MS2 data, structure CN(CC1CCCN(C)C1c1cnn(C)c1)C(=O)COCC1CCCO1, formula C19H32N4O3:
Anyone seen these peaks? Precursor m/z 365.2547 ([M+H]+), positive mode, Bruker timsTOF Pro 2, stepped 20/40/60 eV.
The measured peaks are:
95.062 : 220 <C5H7N2+> / 110.097 : 126 <C7H12N+> / 115.076 : 81 <C6H11O2+> / 135.092 : 401 <C8H11N2+> / 192.150 : 760 <C11H18N3+> / 204.151 : 84 <C12H18N3+> / 347.245 : 206 <C19H31N4O2+> / 365.256 : 999 <C19H33N4O3+>
